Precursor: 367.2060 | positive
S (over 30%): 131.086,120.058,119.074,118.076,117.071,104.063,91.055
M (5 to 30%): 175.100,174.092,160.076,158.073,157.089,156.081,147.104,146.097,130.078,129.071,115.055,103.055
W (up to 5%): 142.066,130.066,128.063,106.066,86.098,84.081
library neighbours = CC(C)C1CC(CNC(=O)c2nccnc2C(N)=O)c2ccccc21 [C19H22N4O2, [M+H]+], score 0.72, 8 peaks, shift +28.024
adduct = [M+H]+
candidate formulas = C24H27FO2 (-2.1 ppm), C19H30N2O3S (+2.8 ppm), C17H32FO5P (+4.3 ppm); 48 CHNOPSFCl formulas within 10 ppm
formula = C19H30N2O3S
smiles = CCCS(=O)(=O)C(C)C(=O)NCc1ccc(CN2CCCCC2)cc1
instrument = Bruker timsTOF Pro 2
collision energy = 60 eV
ccs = 182.3
